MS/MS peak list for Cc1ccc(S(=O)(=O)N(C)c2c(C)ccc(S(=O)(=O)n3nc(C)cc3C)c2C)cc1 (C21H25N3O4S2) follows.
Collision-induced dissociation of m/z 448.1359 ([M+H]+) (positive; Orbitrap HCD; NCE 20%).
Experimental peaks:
over 30%: 139.021 [C7H7OS+], 150.091, 270.095 [C16H16NOS+], 288.106 [C16H18NO2S+], 448.137 [C21H26N3O4S2+]. 5 to 30%: 79.021, 121.089, 132.081 [C9H10N+], 133.089 [C9H11N+], 149.084, 165.079, 226.123.
